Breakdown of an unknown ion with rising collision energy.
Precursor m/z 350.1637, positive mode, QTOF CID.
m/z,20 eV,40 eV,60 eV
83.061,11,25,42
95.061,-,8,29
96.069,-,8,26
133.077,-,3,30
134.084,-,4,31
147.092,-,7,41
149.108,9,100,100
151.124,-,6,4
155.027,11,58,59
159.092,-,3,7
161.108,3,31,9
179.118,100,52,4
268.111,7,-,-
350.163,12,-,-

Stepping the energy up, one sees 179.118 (C10H15N2O+) lose its lead to 149.108 (C9H13N2+).
ADDUCT: [M+H]+
FRAGMENTS: 179.118 C10H15N2O+; 161.108 C10H13N2+; 155.027 C8H8ClO+; 149.108 C9H13N2+; 147.092 C9H11N2+; 134.084 C8H10N2+; 96.069 C5H8N2+; 95.061 C5H7N2+
FORMULA: C18H24ClN3O2
NAME: [(3-chloro-4-methoxyphenyl)methyl][(1-methyl-1H-imidazol-2-yl)(oxan-4-yl)methyl]amine
SMILES: COc1ccc(CNC(c2nccn2C)C2CCOCC2)cc1Cl
